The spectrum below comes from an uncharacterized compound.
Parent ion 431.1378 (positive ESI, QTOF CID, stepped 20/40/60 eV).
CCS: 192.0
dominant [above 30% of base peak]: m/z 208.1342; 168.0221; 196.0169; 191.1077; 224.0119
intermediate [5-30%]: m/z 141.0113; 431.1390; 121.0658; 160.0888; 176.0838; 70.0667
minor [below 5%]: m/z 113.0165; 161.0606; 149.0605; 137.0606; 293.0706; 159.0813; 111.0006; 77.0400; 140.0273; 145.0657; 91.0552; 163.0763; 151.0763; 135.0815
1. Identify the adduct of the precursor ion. [M+H]+
2. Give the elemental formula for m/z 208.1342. C12H18NO2+
3. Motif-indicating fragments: 70.0667 = pyrrolinium (proline/pyrrolidine immonium)
4. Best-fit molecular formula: C22H23ClN2O5
5. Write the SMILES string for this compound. C1Oc2ccc(Cl)cc2N(CC(=O)N2CCCC2c2cc(OC)ccc2OC)C1=O
